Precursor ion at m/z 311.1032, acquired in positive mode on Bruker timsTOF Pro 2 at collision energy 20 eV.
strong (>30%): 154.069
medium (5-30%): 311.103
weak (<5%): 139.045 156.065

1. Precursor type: [M+H]+
2. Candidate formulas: C15H16F2N2OS (+2.5 ppm), C11H16F2N2O6 (-5.5 ppm), C9H19Cl2F3N4 (+6.6 ppm); 59 CHNOPSFCl formulas within 10 ppm
3. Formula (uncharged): C15H16F2N2OS
4. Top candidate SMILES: CC(C)c1nc(C(C)NC(=O)c2cccc(F)c2F)cs1
